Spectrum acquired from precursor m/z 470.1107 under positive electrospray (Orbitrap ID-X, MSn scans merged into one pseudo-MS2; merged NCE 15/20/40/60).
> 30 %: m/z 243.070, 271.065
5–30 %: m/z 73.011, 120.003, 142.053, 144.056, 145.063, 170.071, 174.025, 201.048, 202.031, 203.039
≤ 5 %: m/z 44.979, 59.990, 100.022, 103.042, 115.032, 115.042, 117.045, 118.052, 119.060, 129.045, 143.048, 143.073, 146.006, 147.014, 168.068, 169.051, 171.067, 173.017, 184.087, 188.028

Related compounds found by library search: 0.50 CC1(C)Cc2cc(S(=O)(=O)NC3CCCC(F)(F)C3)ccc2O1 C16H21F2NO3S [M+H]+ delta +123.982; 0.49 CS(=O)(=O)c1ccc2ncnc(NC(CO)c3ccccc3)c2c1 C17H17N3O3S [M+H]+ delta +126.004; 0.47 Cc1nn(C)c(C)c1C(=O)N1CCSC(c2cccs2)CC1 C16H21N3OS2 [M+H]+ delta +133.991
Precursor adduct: [M+H]+
Formula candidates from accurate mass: C26H25Cl2NOS (+0.1 ppm), C25H11N9O2 (-0.3 ppm), C25H19N5OS2 (+0.7 ppm), C21H25ClNO7P (-4.9 ppm); 175 CHNOPSFCl formulas within 5 ppm
Which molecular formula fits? C25H19N5OS2
Fragment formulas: 271.065 C13H11N4OS+, 243.070 C12H11N4S+, 203.039 C9H7N4S+, 202.031 C9H6N4S+, 73.011 C3H5S+
Enter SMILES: CCC(Sc1nnc2c(n1)[nH]c1ccccc12)C(=O)N1c2ccccc2Sc2ccccc21
Identify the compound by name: inauhzin
